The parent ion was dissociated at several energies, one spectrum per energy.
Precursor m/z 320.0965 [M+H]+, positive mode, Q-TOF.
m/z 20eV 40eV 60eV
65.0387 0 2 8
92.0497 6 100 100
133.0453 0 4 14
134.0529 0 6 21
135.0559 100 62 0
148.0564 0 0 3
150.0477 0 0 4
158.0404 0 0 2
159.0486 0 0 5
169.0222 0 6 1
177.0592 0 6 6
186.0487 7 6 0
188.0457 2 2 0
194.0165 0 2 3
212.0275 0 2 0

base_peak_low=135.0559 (C7H7N2O+); base_peak_high=92.0497 (C6H6N+)
{"fragments": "135.0559 C7H7N2O+, 134.0529 C9H7F+, 133.0453 C9H6F+, 92.0497 C6H6N+", "formula": "C16H15ClFN3O", "smiles": "O=C(NCc1ccccn1)N1CCc2c(Cl)cc(F)cc2C1"}
